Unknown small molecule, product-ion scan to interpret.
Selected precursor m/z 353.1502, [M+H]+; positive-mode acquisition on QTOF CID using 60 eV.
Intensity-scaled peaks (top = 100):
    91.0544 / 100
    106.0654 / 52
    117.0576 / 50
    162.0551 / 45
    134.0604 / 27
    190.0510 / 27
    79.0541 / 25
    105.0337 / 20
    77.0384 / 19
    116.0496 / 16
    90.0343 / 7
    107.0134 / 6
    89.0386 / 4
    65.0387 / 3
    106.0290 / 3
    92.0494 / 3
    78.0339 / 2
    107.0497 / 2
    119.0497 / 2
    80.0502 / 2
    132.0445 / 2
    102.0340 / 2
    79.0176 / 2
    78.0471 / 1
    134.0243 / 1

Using [M+H]+, the arithmetic 353.1502 - 1.0073 gives 352.1429 Da for M.
76 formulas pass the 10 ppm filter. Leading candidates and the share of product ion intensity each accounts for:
C13H20N8O2S -0.2 ppm, 95%
C11H22FN6O4P +1.4 ppm, 96%
C20H20N2O4 +1.8 ppm, 95%
Candidate C20H20N2O4 preferred (+1.8 ppm, RDBE 12); candidates such as C11H22FN6O4P achieve the same coverage only with more heteroatom kinds.
With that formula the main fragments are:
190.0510 C10H8NO3+, loss of C10H13NO
162.0551 C9H8NO2+, loss of C11H13NO2
134.0604 C8H8NO+, loss of C12H13NO3
117.0576 C8H7N+, loss of C12H14NO4
106.0654 C7H8N+, loss of C13H13NO4
105.0337 C7H5O+, loss of C13H16N2O3; benzoyl
91.0544 C7H7+, loss of C13H14N2O4
79.0541 C6H7+, loss of C14H14N2O4
77.0384 C6H5+, loss of C14H16N2O4; phenyl
Fragment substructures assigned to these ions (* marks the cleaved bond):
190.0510 *C(=O)c1cccc(N2CCOC2=O)c1
162.0551 *c1cccc(N2CCOC2=O)c1
Correct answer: O=C(Nc1ccccc1OCC1CC1)c1cccc(N2CCOC2=O)c1 with formula C20H20N2O4
